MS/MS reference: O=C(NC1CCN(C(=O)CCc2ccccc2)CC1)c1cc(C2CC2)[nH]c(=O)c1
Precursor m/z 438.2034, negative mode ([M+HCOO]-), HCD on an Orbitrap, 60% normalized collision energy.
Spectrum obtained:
[134.0607,100%] = C8H8NO-
[260.1405,15%] = C14H18N3O2-
[41.9981,11%] = CNO-
[106.0658,9%] = C7H8N-
[132.0451,5%] = C8H6NO-
[66.0344,5%] = C4H4N-
[44.9977,4%]
[148.0764,3%] = C9H10NO-
